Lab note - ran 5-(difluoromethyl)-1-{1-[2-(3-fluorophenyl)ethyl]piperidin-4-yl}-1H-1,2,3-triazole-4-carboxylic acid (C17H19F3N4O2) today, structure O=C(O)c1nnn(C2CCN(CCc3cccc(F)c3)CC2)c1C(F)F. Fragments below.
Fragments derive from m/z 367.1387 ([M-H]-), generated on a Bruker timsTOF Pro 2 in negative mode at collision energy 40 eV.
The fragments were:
abundant, >30%: 104.050,106.066,109.045 [C7H6F-],124.057. less abundant, 5-30%: 96.025,121.047,133.077,144.063.
CCS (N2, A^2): 209.3
